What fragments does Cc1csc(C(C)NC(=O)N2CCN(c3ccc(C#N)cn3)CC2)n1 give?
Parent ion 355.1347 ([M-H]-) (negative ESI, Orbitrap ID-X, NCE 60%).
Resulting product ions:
(118.0407,100),(98.0066,25),(91.0297,18),(187.0985,14),(132.0563,13),(52.0189,6),(131.0484,5),(103.0299,5),(144.0562,4),(117.0454,4)
